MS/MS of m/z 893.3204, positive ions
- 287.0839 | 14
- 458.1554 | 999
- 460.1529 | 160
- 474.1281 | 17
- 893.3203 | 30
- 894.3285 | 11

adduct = [2M+Na]+
neutral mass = 435.1650
formula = C21H29N3O3S2
instrument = Bruker timsTOF Pro 2
collision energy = 20/40/60 eV combined
ccs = 285.6
